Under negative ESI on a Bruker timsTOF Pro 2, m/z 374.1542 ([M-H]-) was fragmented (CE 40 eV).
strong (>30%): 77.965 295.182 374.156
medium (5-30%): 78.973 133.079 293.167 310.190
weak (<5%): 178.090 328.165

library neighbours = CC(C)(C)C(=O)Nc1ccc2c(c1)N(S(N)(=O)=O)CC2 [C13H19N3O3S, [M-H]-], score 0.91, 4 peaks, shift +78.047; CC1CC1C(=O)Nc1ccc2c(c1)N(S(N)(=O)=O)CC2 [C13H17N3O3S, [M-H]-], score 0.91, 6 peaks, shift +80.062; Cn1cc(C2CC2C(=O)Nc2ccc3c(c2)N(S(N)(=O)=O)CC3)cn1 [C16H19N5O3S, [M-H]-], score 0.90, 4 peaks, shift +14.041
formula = C19H25N3O3S
fragments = 295.182 C19H23N2O-, 78.973 HNO2S-, 77.965 NO2S-
smiles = NS(=O)(=O)N1CCc2ccc(NC(=O)C3C4CC5CC(C4)CC3C5)cc21
